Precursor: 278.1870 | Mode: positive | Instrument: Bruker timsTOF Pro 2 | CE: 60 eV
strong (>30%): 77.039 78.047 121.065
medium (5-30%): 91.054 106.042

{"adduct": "[M+H]+", "formula": "C15H23N3O2", "smiles": "COc1ccc(CN2CCCN(CC(N)=O)CC2)cc1"}
